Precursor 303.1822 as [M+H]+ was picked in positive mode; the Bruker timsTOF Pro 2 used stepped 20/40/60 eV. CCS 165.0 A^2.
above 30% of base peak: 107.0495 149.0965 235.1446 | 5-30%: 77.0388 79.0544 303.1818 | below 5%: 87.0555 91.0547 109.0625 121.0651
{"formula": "C16H22N4O2", "name": "3-[2-(1H-imidazol-1-yl)ethyl]-1-{[2-(propan-2-yloxy)phenyl]methyl}urea", "smiles": "CC(C)Oc1ccccc1CNC(=O)NCCn1ccnc1"}
